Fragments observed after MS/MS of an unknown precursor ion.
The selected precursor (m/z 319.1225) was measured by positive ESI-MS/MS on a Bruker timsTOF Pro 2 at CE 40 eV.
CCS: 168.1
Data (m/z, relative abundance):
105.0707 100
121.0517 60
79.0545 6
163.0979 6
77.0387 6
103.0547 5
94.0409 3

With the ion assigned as [M+H]+, the free molecule has mass 319.1225 - 1.0073 = 318.1152.
57 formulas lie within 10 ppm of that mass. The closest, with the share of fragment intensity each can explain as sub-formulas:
C13H12F2N8 -0.2 ppm, 100%
C15H18N4O2S +0.6 ppm, 100%
C10H19ClN8S +3.2 ppm, 100%
C10H13F3N8O -3.8 ppm, 100%
C11H18N4O7 -7.3 ppm, 100%
C15H18N4O2S or C13H12F2N8? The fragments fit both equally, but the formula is C15H18N4O2S (+0.6 ppm, RDBE 9).
Sub-formulas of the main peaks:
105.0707 C8H9+, loss of C7H10N4O2S
103.0547 C8H7+, loss of C7H12N4O2S
94.0409 C4H4N3+, loss of C11H15NO2S
79.0545 C6H7+, loss of C9H12N4O2S
77.0387 C6H5+, loss of C9H14N4O2S; phenyl
Answer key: N-[4-cyano-1-(propan-2-yl)-1H-pyrazol-3-yl]-1-(2-methylphenyl)methanesulfonamide (C15H18N4O2S); SMILES Cc1ccccc1CS(=O)(=O)Nc1nn(C(C)C)cc1C#N
